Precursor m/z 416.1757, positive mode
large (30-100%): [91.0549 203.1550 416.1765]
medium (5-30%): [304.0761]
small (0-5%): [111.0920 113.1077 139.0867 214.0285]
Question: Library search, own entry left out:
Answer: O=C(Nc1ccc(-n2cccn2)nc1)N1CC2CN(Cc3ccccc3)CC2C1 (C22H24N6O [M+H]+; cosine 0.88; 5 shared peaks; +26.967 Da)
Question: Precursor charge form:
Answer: [M+H]+
Question: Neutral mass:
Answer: 415.1678
Question: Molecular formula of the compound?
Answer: C20H25N5O3S
Question: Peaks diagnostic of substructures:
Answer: 91.0549 = benzyl/tropylium
Question: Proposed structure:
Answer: C(=O)(Nc1ccc(S(=O)(=O)NC)cn1)N1CC2CN(Cc3ccccc3)CC2C1
Question: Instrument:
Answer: Bruker timsTOF Pro 2
Question: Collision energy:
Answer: stepped 20/40/60 eV
Question: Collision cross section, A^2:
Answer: 198.4
